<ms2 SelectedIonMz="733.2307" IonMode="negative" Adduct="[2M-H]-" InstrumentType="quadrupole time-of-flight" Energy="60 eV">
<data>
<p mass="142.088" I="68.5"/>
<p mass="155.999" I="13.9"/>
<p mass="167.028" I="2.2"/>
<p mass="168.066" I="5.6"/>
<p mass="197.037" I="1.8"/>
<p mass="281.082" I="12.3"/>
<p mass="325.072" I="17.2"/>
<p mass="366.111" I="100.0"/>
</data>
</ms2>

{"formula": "C18H22ClNO5", "precursor_ion": "C36H43Cl2N2O10-", "fragments": "366.111 C18H21ClNO5-; 168.066 C8H10NO3-; 142.088 C7H12NO2-", "smiles": "C1(NC(=O)Cc2cc(Cl)c3c(c2)OCCCO3)CCC(C(=O)O)CC1"}
